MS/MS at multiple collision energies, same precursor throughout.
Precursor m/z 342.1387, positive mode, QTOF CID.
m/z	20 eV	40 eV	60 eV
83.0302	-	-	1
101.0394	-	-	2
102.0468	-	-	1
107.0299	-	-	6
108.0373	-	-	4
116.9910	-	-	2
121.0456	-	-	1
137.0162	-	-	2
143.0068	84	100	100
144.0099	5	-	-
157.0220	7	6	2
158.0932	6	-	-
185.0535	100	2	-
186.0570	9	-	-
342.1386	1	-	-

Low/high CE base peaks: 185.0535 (C10H11ClF+) / 143.0068 (C7H5ClF+).
How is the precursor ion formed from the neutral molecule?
[M+H]+
MS2 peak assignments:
185.0535 C10H11ClF+; 143.0068 C7H5ClF+
Which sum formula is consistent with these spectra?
C16H21ClFN3O2
Assigned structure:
n1oc(CCOC)nc1CNC(c1ccc(Cl)cc1F)C(C)C
What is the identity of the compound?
[1-(4-chloro-2-fluorophenyl)-2-methylpropyl]({[5-(2-methoxyethyl)-1,2,4-oxadiazol-3-yl]methyl})amine
